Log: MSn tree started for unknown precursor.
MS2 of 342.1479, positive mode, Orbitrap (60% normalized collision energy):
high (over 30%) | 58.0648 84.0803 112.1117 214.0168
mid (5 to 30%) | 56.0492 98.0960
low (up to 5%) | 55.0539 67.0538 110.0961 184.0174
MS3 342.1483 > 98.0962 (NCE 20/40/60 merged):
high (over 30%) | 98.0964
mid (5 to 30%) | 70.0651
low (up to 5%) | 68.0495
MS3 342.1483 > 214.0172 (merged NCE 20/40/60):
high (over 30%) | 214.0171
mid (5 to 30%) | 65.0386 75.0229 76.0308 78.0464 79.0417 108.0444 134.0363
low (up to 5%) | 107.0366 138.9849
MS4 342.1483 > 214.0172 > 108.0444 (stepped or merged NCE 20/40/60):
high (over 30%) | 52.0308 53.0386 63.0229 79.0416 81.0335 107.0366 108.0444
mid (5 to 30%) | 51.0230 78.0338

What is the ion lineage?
C15H24N3O4S+ -(C9H12N2O4S)-> C6H12N+
C15H24N3O4S+ -(C7H16N2)-> C8H8NO4S+ -(C2H2O3S)-> C6H6NO+
{"adduct": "[M+H]+", "formula": "C15H23N3O4S", "name": "Levosulpiride", "smiles": "CCN1CCCC1CNC(=O)c1cc(S(N)(=O)=O)ccc1OC"}
